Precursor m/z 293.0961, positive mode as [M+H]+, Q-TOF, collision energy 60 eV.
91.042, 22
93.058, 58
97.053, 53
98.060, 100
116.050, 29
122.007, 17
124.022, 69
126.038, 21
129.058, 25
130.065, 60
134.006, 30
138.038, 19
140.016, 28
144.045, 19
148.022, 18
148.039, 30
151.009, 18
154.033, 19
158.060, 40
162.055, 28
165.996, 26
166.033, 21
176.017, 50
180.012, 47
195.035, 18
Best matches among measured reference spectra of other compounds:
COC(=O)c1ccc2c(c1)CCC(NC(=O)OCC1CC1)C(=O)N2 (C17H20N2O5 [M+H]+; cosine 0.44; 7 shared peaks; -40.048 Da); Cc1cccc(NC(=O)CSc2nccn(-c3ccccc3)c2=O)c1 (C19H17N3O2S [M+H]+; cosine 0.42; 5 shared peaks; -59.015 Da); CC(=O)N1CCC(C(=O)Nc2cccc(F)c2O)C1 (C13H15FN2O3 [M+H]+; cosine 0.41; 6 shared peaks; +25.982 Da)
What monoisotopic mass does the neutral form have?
292.0882
Q: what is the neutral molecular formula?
C14H16N2O3S
Molecular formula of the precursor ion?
C14H17N2O3S+
SMILES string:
COc1cc(SC)ccc1NC(=O)c1oc(C)nc1C
